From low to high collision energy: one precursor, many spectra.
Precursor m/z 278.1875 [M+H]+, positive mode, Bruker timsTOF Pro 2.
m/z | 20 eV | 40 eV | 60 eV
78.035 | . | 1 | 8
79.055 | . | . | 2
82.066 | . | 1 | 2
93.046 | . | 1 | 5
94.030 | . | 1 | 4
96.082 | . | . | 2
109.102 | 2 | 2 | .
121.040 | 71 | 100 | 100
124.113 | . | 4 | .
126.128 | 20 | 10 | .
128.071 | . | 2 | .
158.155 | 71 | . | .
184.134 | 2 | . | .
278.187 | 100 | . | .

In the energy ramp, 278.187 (C15H24N3O2+) starts as the base peak and 121.040 (C6H5N2O+) ends as it.
FRAGMENTS: 158.155 C9H20NO+, 126.128 C8H16N+, 121.040 C6H5N2O+
FORMULA: C15H23N3O2
SMILES: CCCC1(COC)CCCN1C(=O)Nc1cccnc1
